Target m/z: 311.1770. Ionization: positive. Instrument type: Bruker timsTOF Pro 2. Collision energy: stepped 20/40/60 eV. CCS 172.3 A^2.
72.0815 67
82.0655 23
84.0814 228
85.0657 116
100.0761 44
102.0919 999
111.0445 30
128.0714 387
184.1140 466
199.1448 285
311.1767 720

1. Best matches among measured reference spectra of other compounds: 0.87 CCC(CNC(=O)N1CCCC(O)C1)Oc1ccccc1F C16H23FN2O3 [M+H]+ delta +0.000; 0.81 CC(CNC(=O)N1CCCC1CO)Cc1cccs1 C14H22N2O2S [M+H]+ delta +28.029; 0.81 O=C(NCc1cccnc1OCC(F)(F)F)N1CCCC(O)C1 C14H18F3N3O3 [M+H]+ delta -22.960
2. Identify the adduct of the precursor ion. [M+H]+
3. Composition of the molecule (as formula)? C16H23FN2O3
4. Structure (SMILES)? CCC(CNC(=O)N1CCCC1CO)Oc1ccccc1F
